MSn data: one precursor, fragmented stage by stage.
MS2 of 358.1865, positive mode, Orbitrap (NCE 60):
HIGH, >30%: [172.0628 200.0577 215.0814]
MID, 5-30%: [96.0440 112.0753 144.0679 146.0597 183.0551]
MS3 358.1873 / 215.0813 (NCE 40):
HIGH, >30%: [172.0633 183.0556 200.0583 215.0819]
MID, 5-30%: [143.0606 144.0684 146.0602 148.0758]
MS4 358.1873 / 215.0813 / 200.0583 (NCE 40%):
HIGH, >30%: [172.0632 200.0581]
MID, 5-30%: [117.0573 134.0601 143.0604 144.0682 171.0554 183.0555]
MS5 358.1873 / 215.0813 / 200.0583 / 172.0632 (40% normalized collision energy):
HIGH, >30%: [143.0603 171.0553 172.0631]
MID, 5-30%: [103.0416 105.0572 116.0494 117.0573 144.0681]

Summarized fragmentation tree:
C18H24N5O3+, minus C6H13N3O gives C12H11N2O2+, minus CH3 gives C11H8N2O2+, minus CO gives C10H8N2O+
{"adduct": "[M+H]+", "formula": "C18H23N5O3", "name": "2-{4-[1-(2-methoxyphenyl)-5-methyl-1H-pyrazole-4-carbonyl]piperazin-1-yl}acetamide", "smiles": "COc1ccccc1-n1ncc(C(=O)N2CCN(CC(N)=O)CC2)c1C"}
